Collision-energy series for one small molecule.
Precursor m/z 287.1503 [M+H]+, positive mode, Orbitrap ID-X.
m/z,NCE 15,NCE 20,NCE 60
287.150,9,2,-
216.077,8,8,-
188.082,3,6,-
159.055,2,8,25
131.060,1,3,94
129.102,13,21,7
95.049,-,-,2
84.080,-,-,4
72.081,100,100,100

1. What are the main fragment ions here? 159.055 C9H7N2O+; 131.060 C8H7N2+; 129.102 C6H13N2O+; 72.081 C4H10N+
2. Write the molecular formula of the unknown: C15H18N4O2
3. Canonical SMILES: O=C(Cc1ccc2[nH]ncc2c1)NCC(=O)N1CCCC1
